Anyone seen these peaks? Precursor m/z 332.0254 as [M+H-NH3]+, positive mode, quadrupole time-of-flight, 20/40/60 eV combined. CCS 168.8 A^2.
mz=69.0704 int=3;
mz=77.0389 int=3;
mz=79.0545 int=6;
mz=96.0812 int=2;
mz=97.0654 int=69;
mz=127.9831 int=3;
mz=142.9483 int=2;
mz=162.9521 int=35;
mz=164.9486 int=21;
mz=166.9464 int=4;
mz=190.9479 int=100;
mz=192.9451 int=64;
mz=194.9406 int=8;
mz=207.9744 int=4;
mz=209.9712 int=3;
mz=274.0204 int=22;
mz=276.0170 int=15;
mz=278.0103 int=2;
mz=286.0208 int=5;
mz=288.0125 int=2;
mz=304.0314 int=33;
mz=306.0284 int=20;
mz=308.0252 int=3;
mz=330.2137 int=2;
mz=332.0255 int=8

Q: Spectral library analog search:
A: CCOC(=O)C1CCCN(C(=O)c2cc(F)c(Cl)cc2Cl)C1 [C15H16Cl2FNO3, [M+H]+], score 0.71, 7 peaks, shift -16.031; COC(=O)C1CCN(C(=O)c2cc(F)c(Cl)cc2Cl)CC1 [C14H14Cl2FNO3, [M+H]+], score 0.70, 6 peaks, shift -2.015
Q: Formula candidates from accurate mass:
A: C8H12F3N4O6P (0.0 ppm), C14H15Cl2FN2O3 (+0.9 ppm), C10H13ClF4N4OS (+3.4 ppm), C10H17ClO11 (-3.6 ppm), C8H9F5N6O2S (+5.4 ppm); 137 CHNOPSFCl formulas within 10 ppm
Q: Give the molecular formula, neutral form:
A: C14H15Cl2FN2O3
Q: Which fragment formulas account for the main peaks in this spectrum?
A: 304.0314 C13H13Cl2FNO2+; 274.0204 C12H11Cl2FNO+; 190.9479 C7H2Cl2FO+; 162.9521 C6H2Cl2F+; 97.0654 C6H9O+
Q: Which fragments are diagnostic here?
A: 77.0389 = phenyl
Q: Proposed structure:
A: NC(=O)C1(CNC(=O)c2cc(F)c(Cl)cc2Cl)CCOCC1
